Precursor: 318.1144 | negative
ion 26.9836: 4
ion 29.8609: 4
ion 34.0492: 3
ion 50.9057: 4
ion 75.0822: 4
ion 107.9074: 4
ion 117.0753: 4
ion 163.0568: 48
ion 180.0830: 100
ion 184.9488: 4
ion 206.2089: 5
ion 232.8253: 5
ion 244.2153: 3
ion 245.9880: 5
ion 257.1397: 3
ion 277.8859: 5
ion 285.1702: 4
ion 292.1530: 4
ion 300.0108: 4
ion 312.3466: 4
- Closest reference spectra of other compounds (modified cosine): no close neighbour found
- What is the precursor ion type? [M-H]-
- Formulas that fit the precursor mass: C17H18FNO4 (-1.0 ppm), C12H22ClN5OS (-5.3 ppm), C15H26ClNS2 (+6.8 ppm); 45 CHNOPSFCl formulas within 10 ppm
- Formula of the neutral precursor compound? C17H18FNO4
- PRECURSOR_FORMULA: C17H17FNO4-
- Calculate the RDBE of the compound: 9
- Structure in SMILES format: Cc1cc(CNC(=O)C(C)Cc2cccc(F)c2)oc1C(=O)O
- MS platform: Bruker timsTOF Pro 2
- Collision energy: 60 eV
- CCS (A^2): 181.4
